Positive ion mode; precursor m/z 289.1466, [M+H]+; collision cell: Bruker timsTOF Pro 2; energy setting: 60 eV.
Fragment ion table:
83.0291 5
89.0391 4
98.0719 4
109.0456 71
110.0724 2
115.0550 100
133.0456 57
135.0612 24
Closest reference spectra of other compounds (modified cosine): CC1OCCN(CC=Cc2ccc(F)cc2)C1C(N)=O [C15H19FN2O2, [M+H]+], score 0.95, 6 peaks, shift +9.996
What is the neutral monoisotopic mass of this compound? 288.1386
Write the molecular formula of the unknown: C15H17FN4O
Product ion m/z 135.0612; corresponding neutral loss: C6H10N4O
Diagnostic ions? 109.0456 = fluorobenzyl
SMILES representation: Cc1nnc(CNC(=O)C2(c3ccccc3F)CC2)n1C
